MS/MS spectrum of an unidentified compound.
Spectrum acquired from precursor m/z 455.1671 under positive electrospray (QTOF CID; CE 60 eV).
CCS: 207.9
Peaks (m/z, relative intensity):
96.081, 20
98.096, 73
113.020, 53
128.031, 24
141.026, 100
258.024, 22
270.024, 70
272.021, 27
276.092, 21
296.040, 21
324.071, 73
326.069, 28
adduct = [M+H]+
neutral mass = 454.1583
formula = C21H25ClF2N4O3
smiles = CN(C(=O)OC(C)(C)C)C1CCCN(c2cnn(-c3ccc(F)cc3F)c(=O)c2Cl)C1
